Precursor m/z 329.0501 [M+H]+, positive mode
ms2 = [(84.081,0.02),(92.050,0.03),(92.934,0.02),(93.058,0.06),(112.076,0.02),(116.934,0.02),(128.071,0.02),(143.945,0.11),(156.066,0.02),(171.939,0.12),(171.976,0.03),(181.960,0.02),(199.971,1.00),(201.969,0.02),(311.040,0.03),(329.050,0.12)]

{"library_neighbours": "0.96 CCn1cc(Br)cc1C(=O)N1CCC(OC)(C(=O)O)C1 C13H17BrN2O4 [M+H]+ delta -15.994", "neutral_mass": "328.0423", "formula": "C13H17BrN2O3", "groups": "carboxylic acid, amide, piperidine, aryl bromide", "smiles": "C1(C(=O)O)CCCN(C(=O)c2cc(Br)cn2CC)C1", "instrument": "Bruker timsTOF Pro 2", "collision_energy": "stepped 20/40/60 eV", "ccs": "163.5"}
